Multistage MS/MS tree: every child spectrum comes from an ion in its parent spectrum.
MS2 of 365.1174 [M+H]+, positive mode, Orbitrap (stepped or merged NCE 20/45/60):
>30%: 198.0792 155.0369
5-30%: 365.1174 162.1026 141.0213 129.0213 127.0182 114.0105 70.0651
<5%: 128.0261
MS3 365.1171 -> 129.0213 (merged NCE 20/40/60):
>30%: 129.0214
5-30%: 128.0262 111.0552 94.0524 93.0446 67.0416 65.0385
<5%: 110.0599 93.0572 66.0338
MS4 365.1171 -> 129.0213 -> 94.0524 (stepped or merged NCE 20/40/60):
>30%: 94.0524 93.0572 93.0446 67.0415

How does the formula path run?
C17H19ClFN4O2+ -(C12H13FN2O2)-> C5H6ClN2+ -(Cl)-> C5H6N2+
1. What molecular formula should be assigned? C17H18ClFN4O2
2. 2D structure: COc1ccc(NC(=O)N2CCN(c3ccncc3Cl)CC2)cc1F
